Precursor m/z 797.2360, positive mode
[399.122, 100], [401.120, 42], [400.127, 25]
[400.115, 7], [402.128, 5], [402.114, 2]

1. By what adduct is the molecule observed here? [2M+H]+
2. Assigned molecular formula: C20H19ClN4O3
3. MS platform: Bruker timsTOF Pro 2
4. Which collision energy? 20 eV
5. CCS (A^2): 267.0
